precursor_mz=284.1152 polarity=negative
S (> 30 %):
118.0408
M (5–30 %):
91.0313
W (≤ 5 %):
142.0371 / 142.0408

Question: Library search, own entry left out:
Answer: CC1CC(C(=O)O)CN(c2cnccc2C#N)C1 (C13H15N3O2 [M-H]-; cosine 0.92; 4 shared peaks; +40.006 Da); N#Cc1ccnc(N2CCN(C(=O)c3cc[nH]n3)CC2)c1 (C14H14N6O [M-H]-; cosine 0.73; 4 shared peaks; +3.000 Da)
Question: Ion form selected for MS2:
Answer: [M-H]-
Question: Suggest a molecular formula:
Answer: C14H15N5O2
Question: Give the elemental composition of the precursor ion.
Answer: C14H14N5O2-
Question: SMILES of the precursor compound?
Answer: Cc1noc(C2OCCC2CNc2cnccc2C#N)n1
Question: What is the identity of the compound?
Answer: 3-({[(2S,3S)-2-(3-methyl-1,2,4-oxadiazol-5-yl)oxolan-3-yl]methyl}amino)pyridine-4-carbonitrile
Question: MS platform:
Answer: Bruker timsTOF Pro 2
Question: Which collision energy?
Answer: 60 eV
Question: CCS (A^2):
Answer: 164.4
